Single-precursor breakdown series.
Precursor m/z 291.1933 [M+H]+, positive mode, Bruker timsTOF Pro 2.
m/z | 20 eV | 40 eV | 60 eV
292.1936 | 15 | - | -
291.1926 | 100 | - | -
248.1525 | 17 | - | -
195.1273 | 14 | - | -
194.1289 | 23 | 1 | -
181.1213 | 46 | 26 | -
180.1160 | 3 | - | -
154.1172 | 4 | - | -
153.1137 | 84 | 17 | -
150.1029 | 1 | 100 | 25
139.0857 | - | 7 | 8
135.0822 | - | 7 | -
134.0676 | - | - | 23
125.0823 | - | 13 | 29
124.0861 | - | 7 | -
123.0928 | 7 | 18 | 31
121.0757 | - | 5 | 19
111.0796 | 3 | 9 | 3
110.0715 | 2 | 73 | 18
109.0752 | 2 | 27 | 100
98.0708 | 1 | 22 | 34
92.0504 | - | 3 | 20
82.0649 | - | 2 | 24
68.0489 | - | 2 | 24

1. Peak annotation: 248.1525 C12H18N5O+; 195.1273 C9H15N4O+; 153.1137 C7H13N4+; 150.1029 C8H12N3+; 125.0823 C5H9N4+; 123.0928 C7H11N2+; 121.0757 C7H9N2+; 110.0715 C5H8N3+
2. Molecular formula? C14H22N6O
3. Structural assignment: CCc1nc(CN2CCOCC2c2c(C)n[nH]c2C)n[nH]1
4. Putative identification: 3-(3,5-dimethyl-1H-pyrazol-4-yl)-4-[(5-ethyl-1H-1,2,4-triazol-3-yl)methyl]morpholine
